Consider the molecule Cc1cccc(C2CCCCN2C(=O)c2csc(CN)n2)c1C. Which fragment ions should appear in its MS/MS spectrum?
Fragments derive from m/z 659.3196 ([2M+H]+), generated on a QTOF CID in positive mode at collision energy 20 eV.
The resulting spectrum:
MINOR [up to 5%]: 158.0398 173.1306
INTERMEDIATE [5 to 30%]: 173.1345
DOMINANT [over 30%]: 330.1643
Ion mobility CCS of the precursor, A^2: 249.3
